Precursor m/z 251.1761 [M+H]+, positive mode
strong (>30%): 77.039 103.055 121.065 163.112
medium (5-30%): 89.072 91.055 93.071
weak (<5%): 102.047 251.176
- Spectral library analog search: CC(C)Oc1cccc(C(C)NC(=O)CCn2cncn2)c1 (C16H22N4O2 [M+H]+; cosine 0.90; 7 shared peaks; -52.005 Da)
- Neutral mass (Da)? 250.1681
- Which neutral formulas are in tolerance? C14H22N2O2 (+2.8 ppm), C12H27O3P (-3.8 ppm), C13H27ClO2 (-4.5 ppm), C9H23ClN6 (+6.2 ppm), C7H19FN8O (+8.9 ppm); 7 CHNOPSFCl formulas within 10 ppm
- Empirical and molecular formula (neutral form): C14H22N2O2
- MS2 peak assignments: 163.112 C11H15O+; 121.065 C8H9O+; 103.055 C8H7+; 93.071 C7H9+; 91.055 C7H7+; 89.072 C3H9N2O+; 77.039 C6H5+
- Loss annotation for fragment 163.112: C3H8N2O
- Peaks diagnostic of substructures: 91.055 = benzyl/tropylium; 77.039 = phenyl
- Any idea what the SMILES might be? CCNC(=O)NC(C)c1cccc(OC(C)C)c1
- Instrument: Bruker timsTOF Pro 2
- Which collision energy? stepped 20/40/60 eV
- Collision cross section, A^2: 163.3
